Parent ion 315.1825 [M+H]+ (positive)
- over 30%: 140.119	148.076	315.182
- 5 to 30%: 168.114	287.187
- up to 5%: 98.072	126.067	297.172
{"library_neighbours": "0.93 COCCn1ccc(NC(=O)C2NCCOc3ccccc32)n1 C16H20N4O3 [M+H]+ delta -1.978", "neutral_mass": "314.1743", "formula": "C17H22N4O2", "fragments": "287.187 C16H23N4O+; 168.114 C8H14N3O+; 148.076 C9H10NO+; 140.119 C7H14N3+", "smiles": "Cc1cc(NC(=O)C2NCCOc3ccccc32)nn1C(C)C", "instrument": "Bruker timsTOF Pro 2", "collision_energy": "20 eV", "ccs": "177.0"}
